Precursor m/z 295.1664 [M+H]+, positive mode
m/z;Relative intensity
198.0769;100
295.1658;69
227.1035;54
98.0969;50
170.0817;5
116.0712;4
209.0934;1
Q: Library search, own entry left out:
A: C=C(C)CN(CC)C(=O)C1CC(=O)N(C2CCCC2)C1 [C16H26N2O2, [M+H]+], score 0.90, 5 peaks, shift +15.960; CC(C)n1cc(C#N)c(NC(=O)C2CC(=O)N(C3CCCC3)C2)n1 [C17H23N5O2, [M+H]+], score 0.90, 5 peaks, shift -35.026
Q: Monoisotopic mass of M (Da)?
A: 294.1580
Q: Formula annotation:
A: C15H22N2O4
Q: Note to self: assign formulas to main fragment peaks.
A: 227.1035 C10H15N2O4+; 198.0769 C9H12NO4+; 98.0969 C6H12N+
Q: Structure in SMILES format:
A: O=C(O)C1CCN(C(=O)C2CC(=O)N(C3CCCC3)C2)C1
Q: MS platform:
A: Bruker timsTOF Pro 2
Q: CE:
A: 20 eV
Q: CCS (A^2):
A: 168.6
